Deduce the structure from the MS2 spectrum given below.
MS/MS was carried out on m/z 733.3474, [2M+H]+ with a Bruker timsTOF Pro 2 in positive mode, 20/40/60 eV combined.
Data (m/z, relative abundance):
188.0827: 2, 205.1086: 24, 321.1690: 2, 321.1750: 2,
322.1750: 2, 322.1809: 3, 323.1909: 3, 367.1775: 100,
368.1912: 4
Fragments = 367.1775 C20H23N4O3+, 205.1086 C10H13N4O+
Formula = C20H22N4O3
Smiles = CCC(NC(=O)c1cc(C)nc2c1c(C)nn2C)(C(=O)O)c1ccccc1
